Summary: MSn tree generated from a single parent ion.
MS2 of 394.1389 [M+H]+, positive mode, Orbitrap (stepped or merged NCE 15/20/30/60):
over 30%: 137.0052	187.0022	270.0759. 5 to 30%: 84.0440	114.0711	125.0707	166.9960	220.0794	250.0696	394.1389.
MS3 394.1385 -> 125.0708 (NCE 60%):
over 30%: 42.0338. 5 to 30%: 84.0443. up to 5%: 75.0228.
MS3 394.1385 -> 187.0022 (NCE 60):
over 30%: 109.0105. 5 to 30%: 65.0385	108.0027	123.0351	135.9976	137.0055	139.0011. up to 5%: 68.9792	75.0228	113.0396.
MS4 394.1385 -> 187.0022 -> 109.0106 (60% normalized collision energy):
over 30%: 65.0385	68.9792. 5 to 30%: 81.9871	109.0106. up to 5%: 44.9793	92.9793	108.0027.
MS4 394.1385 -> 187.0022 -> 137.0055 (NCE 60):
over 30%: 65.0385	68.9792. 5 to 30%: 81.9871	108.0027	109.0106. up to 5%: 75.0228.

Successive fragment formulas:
C19H22F2N3O2S+ -(C13H13F2NOS)-> C6H9N2O+
C19H22F2N3O2S+ -(C11H17N3O)-> C8H5F2OS+ -(C2F2O)-> C6H5S+
C19H22F2N3O2S+ -(C11H17N3O)-> C8H5F2OS+ -(CF2)-> C7H5OS+
What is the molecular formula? C19H21F2N3O2S. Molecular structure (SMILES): Cc1cc(OC2CCCN(C(=O)c3ccccc3SC(F)F)C2)nc(C)n1.
